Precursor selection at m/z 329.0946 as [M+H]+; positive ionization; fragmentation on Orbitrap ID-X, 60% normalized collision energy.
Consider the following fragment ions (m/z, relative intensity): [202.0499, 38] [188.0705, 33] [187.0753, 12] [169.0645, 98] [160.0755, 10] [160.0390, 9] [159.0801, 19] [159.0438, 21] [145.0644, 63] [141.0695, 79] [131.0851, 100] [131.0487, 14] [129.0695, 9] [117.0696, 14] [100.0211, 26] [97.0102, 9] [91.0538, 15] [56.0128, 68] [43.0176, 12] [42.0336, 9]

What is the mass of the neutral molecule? 328.0882
Which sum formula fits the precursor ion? C17H17N2O3S+
State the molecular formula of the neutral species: C17H16N2O3S
Unsaturation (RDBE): 11
Which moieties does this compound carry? lactone, urea, benzene ring, piperidine, thiophene
Q: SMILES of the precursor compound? N1(C(=O)Nc2cccs2)CCC2(CC1)OC(=O)c1ccccc12
